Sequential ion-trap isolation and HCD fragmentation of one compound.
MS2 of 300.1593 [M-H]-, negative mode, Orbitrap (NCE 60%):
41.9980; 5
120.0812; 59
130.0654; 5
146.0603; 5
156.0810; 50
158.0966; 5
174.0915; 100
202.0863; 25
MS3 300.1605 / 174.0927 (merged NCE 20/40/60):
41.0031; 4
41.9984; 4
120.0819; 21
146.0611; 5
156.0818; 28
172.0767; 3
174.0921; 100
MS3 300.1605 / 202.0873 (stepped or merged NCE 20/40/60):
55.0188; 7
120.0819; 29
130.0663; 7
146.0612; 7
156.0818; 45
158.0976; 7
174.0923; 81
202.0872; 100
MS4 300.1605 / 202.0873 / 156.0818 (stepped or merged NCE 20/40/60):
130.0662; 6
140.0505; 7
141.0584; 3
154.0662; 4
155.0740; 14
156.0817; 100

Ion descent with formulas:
C18H22NO3-, minus C7H10O2 gives C11H12NO-
C18H22NO3-, minus C6H10O gives C12H12NO2-, minus CH2O2 gives C11H10N-
FORMULA: C18H23NO3
SMILES: C1CCCCC12OC(=O)CC2C(=O)Nc1cc(C)ccc1C
NAME: N-(2,5-dimethylphenyl)-2-oxo-1-oxaspiro[4.5]decane-4-carboxamide
